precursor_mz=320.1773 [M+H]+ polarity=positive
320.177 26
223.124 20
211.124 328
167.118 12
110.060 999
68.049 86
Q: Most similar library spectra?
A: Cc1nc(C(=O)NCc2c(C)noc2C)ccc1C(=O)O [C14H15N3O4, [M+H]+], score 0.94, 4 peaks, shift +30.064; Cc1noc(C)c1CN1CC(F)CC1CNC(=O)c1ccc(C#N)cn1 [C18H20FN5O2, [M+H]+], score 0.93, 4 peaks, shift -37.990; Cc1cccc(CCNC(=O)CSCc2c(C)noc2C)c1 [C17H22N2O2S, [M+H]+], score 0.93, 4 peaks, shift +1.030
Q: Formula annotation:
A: C17H22FN3O2
Q: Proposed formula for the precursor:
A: C17H23FN3O2+
Q: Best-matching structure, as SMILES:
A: Cc1ccc(F)cc1NC(=O)C(C)N(C)Cc1c(C)noc1C
Q: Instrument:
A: Bruker timsTOF Pro 2
Q: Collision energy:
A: 20 eV
Q: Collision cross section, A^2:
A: 178.0
